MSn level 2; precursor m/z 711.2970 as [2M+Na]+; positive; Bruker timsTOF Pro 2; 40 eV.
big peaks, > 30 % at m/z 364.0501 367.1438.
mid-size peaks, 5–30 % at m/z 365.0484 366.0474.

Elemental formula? C19H21FN2O3
